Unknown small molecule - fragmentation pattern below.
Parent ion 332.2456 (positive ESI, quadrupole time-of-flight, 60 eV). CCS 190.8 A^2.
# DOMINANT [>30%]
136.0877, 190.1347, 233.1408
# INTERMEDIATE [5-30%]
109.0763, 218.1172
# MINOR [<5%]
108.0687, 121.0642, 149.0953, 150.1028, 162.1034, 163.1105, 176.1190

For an [M+H]+ ion, the uncharged species has mass 332.2456 - 1.0073 = 331.2383 Da.
How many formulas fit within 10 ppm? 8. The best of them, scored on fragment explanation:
C15H30FN5O2 -0.1 ppm, 3%
C18H29N5O +3.4 ppm, 99%
C18H37NS2 +4.8 ppm, 41%
Discriminating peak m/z 136.0877: C18H29N5O explains as C7H10N3+; C18H37NS2 has no candidate.
C18H29N5O explains the most fragment signal, so it is taken as the formula (+3.4 ppm, 7 rings plus double bonds).
Taking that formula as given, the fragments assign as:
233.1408 C12H17N4O+, loss of C6H13N
218.1172 C11H14N4O+, loss of C7H16N
190.1347 C11H16N3+, loss of C7H14N2O
136.0877 C7H10N3+, loss of C11H20N2O
109.0763 C6H9N2+, loss of C12H21N3O
Output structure CCc1cc(N2CCC(NC(=O)N3CCCCC3C)CC2)ncn1, formula C18H29N5O.
